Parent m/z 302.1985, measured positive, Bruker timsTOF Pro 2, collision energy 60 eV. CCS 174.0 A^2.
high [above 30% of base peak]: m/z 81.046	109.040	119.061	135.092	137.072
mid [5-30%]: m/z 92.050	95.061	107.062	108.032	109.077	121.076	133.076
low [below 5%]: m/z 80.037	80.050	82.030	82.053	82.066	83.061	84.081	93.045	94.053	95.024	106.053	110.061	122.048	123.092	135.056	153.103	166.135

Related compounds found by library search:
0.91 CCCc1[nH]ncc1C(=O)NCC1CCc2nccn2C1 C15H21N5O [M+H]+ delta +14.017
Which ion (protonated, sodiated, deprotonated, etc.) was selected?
[M+H]+
Monoisotopic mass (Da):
301.1903
Which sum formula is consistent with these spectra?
C16H23N5O
Write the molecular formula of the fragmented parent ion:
C16H24N5O+
Please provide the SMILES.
c1cnc2n1CC(CN(C)C(=O)c1cn[nH]c1CCC)CC2
